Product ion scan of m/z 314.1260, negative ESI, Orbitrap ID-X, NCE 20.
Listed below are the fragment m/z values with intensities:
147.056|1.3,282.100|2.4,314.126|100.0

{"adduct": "[M-H]-", "formula": "C15H17N5O3", "groups": "amide, methoxy, benzene ring, imidazole, pyrazole", "smiles": "COCCn1ccc(NC(=O)c2ccc3c(c2)[nH]c(=O)n3C)n1", "name": "N-[1-(2-methoxyethyl)-1H-pyrazol-3-yl]-1-methyl-2-oxo-2,3-dihydro-1H-1,3-benzodiazole-5-carboxamide"}
